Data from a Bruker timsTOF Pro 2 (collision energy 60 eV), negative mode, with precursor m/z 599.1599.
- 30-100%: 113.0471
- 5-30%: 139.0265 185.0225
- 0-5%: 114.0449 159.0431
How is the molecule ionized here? [2M-H]-
What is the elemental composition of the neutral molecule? C12H11F3N4O2
Looking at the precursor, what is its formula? C24H21F6N8O4-
Peak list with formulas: 159.0431 C8H6F3-, 139.0265 C4H3N4O2-, 113.0471 C3H5N4O-
What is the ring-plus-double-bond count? 8
Please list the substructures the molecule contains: amide, benzene ring, trifluoromethyl
Top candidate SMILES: O=C(Cc1ccc(C(F)(F)F)cc1)NCc1n[nH]c(=O)[nH]1
